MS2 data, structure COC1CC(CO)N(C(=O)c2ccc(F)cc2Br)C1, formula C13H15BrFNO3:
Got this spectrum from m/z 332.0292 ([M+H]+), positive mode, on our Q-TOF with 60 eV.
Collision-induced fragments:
large [> 30 %] at m/z 172.9402 [C6H3BrF+], 200.9390.
medium [5–30 %] at m/z 94.0214 [C6H3F+].
small [≤ 5 %] at m/z 112.0336, 152.9336 [C6H2Br+], 186.9562.
